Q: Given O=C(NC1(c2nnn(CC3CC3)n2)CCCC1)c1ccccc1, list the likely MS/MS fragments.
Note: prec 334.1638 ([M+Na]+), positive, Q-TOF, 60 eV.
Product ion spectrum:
77.0374	65
91.0534	24
105.0349	100
158.0598	14
CCS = 188.5
